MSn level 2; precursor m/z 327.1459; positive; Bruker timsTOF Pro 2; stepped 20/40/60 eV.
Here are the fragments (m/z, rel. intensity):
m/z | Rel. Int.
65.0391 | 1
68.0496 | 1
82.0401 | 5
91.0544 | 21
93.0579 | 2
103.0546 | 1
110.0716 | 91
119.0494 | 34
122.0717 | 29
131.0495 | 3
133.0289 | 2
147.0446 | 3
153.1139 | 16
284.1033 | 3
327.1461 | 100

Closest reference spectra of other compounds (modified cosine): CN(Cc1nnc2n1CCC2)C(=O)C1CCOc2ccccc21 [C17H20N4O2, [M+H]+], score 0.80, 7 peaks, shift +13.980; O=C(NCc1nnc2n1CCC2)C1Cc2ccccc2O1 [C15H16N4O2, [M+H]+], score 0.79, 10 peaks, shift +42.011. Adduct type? [M+H]+. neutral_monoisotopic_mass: 326.1379. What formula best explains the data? C17H18N4O3. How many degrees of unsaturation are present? 11. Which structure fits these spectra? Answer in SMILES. CN(Cc1nnc2n1CCC2)C(=O)C1Cc2ccccc2C(=O)O1.
